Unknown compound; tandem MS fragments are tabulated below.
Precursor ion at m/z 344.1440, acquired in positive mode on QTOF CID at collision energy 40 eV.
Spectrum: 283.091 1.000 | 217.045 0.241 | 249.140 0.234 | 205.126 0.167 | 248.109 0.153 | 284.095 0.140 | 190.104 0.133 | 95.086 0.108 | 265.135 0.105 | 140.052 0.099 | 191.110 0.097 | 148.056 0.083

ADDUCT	[M+H]+
NEUTRAL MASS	343.1366
PRECURSOR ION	C15H23FN3O3S+
FRAGMENTS	283.091 C13H16FN2O2S+, 249.140 C14H18FN2O+, 217.045 C8H10FN2O2S+
FORMULA	C15H22FN3O3S
RDBE	6
GROUPS	amide, aniline nitrogen, sulfonamide, benzene ring, aryl fluoride
SMILES	CNS(=O)(=O)c1ccc(N2CCCC(CC(N)=O)CC2)c(F)c1
